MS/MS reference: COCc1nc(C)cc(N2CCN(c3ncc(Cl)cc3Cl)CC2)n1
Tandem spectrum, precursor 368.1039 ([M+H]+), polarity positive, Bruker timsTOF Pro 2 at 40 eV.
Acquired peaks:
{"x": [107.061, 135.080, 148.088, 149.095, 174.103, 180.114, 188.999, 212.999, 215.015, 254.025, 336.079, 368.105], "y": [0.26, 0.41, 0.28, 0.15, 0.29, 0.83, 0.96, 0.26, 0.26, 0.19, 0.17, 1.00], "ann": ["C6H7N2+", "", "C8H10N3+", "", "C10H12N3+", "C9H14N3O+", "C7H7Cl2N2+", "C9H7Cl2N2+", "C9H9Cl2N2+", "", "C15H16Cl2N5+", "C16H20Cl2N5O+"]}
Ion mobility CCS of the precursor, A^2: 190.1
